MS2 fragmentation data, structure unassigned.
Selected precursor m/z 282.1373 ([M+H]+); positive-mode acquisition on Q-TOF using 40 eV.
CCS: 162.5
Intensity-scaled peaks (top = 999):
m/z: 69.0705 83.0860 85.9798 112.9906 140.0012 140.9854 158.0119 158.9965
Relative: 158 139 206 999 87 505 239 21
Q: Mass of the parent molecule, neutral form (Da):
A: 281.1295
Q: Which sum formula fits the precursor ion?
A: C14H21ClN3O+
Q: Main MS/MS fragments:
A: 158.0119 C5H5ClN3O+; 140.9854 C5H2ClN2O+; 112.9906 C4H2ClN2+
Q: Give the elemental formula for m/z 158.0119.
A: C5H5ClN3O+
Q: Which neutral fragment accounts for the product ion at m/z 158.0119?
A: C9H16
Q: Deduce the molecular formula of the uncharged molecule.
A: C14H20ClN3O
Q: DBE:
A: 6
Q: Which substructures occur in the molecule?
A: amide; pyrimidine; aryl chloride
Q: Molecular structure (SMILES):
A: CC1CC(C)(C)CCC1NC(=O)c1ncncc1Cl
